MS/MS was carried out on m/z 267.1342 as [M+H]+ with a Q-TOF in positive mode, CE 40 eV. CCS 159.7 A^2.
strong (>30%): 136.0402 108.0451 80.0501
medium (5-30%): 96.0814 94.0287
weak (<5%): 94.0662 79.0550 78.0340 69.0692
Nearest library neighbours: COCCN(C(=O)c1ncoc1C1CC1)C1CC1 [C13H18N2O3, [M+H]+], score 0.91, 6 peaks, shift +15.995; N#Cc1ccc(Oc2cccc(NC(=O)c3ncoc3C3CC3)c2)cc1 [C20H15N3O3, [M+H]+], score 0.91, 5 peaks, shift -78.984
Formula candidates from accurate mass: C13H18N2O4 (+1.0 ppm), C8H19ClN6O2 (+4.2 ppm), C11H23O5P (-5.2 ppm), C14H19FN2S (+6.1 ppm), C13H18F4O (-9.2 ppm); 16 CHNOPSFCl formulas within 10 ppm
What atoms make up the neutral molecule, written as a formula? C13H18N2O4
What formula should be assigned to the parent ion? C13H19N2O4+
Assign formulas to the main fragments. 136.0402 C7H6NO2+; 108.0451 C6H6NO+; 96.0814 C6H10N+; 94.0287 C5H4NO+; 80.0501 C5H6N+
Q: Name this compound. 1-(5-cyclopropyl-1,3-oxazole-4-carbonyl)-5-(hydroxymethyl)-5-methylpyrrolidin-3-ol
Enter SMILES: C1C(O)CN(C(=O)c2ncoc2C2CC2)C1(C)CO
